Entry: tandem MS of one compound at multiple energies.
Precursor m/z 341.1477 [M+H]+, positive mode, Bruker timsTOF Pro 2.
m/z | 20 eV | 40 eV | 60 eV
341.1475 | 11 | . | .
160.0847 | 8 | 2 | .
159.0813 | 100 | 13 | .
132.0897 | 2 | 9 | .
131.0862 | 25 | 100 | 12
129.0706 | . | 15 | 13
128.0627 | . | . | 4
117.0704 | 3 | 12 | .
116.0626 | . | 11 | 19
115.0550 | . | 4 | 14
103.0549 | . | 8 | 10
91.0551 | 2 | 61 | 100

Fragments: 117.0704 C9H9+
Formula: C17H19F3N2O2
Smiles: NC(=O)C1CN(C(=O)C2(Cc3ccccc3)CC2)CC1C(F)(F)F
